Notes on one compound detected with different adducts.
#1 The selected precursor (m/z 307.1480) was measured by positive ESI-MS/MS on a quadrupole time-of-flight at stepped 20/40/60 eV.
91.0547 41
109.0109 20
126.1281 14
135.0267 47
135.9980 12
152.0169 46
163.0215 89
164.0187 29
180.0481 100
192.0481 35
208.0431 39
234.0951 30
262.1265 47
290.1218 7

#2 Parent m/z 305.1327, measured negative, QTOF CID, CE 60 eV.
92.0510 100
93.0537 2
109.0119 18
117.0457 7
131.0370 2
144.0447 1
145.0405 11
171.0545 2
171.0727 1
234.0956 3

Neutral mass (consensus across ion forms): 306.1407 from 307.1480 as [M+H]+, 306.1400 from 305.1327 as [M-H]-
1. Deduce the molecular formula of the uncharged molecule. C16H22N2O2S
2. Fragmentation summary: from the [M+H]+ precursor, 262.1265 C15H20NOS+; 180.0481 C9H10NOS+; 163.0215 C9H7OS+; 152.0169 C7H6NOS+; 135.0267 C8H7S+
3. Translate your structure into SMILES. CC(Sc1ccccc1C(=O)NCCC1(C)CC1)C(N)=O
